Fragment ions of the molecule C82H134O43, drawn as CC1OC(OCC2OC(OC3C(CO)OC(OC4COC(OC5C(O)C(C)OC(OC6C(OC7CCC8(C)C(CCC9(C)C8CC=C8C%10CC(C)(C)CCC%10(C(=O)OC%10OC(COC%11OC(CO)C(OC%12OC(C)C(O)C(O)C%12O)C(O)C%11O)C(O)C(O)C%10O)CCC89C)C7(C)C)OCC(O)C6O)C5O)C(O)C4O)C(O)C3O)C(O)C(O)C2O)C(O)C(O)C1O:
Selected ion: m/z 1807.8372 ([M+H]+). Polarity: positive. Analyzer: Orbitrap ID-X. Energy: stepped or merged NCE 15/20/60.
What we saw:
85.0279  85
129.0544  74
273.0963  71
279.1080  57
293.1241  93
309.1184  100
